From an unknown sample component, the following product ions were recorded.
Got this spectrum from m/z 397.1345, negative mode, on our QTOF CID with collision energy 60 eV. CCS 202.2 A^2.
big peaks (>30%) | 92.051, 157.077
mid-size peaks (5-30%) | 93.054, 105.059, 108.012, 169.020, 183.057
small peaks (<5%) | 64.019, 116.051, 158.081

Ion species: [M-H]-. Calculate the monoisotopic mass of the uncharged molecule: 398.1413. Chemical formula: C20H22N4O3S. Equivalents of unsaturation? 12. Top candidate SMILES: Cc1ccc(NC(=O)c2cnn(-c3ccccc3)c2C)cc1S(=O)(=O)N(C)C.
